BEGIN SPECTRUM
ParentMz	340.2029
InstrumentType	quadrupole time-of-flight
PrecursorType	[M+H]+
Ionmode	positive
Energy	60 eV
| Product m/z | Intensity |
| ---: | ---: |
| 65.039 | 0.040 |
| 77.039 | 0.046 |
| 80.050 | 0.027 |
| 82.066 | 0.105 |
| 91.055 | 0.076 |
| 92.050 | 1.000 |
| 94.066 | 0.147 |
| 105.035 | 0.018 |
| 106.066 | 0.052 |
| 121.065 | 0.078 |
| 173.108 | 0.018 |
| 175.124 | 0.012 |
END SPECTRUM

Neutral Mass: 339.1947
Precursor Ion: C20H26N3O2+
Diagnostic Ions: 91.055 = benzyl/tropylium, 77.039 = phenyl
Formula: C20H25N3O2
Rdbe: 10
Groups: amide; methoxy; tertiary amine; benzene ring; pyridine; piperidine
Smiles: COC(C(=O)NC1CCN(Cc2cccnc2)CC1)c1ccccc1
Name: (2R)-2-methoxy-2-phenyl-N-{1-[(pyridin-3-yl)methyl]piperidin-4-yl}acetamide
